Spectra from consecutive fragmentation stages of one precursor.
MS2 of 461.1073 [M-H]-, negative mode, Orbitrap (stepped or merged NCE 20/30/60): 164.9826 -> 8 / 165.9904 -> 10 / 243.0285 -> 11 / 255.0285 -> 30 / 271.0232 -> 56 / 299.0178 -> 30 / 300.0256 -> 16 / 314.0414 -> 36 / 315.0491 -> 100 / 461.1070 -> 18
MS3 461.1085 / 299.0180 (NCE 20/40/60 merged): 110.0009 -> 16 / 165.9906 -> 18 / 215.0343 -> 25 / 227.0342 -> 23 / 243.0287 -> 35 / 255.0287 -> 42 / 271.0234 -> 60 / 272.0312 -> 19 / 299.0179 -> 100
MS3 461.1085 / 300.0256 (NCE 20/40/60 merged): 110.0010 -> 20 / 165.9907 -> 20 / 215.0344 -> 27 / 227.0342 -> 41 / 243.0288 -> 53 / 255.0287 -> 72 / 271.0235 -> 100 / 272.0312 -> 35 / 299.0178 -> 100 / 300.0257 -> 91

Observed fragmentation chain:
C22H21O11-, minus C7H14O4 gives C15H7O7-
C22H21O11-, minus C7H13O4 gives C15H8O7-
FORMULA: C22H22O11
SMILES: COc1cc(O)c2c(=O)c(OC3OC(C)C(O)C(O)C3O)c(-c3ccc(O)cc3)oc2c1O
